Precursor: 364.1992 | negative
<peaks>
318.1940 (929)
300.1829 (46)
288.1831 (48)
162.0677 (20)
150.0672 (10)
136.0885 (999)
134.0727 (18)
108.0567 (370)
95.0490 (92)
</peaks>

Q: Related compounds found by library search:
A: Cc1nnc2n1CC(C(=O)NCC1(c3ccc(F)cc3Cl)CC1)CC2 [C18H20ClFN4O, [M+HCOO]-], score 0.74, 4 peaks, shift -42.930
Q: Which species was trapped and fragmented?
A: [M+HCOO]-
Q: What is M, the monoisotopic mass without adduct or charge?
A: 319.2008
Q: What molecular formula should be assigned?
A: C16H25N5O2
Q: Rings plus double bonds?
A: 7
Q: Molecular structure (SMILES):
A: C1CC1(CNC(=O)C1CCc2nnc(C)n2C1)N1CCOCC1
Q: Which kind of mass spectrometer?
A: Bruker timsTOF Pro 2
Q: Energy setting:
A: 40 eV
Q: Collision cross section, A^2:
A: 189.9
